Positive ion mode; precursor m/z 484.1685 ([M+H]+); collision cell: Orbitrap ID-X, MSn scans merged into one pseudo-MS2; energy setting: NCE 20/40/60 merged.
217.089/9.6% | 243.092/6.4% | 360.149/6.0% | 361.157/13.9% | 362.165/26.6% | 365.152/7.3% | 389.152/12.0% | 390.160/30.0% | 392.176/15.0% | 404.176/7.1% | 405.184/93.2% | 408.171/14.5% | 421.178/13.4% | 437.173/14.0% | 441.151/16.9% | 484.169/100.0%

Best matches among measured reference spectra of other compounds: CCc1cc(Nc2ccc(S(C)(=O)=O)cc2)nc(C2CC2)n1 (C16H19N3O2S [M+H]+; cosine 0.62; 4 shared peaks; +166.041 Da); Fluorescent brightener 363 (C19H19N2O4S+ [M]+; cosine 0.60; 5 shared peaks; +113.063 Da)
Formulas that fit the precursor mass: C27H27ClFNO4 (-0.1 ppm), C16H25F4N9S2 (+0.4 ppm), C28H25N3O3S (-0.9 ppm), C14H34ClN5O7S2 (+5.0 ppm); 159 CHNOPSFCl formulas within 5 ppm
Assigned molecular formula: C28H25N3O3S
For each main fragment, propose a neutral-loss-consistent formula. 405.184 C27H23N3O+; 404.176 C27H22N3O+; 392.176 C26H22N3O+; 390.160 C26H20N3O+; 362.165 C25H20N3+
Which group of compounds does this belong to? Azoles / Imidazoles
Suggested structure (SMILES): c1(S(C)(=O)=O)ccc(-c2nc(-c3ccncc3)c(-c3ccc4cc(OC)ccc4c3)n2C)c(C)c1
